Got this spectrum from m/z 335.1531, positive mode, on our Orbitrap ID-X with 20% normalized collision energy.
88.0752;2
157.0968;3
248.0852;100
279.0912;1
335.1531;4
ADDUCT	[M+H]+
FORMULA	C16H22N4O2S
SMILES	Cc1nn(CCNC(=O)N2CCOCC2)c(C)c1-c1ccsc1
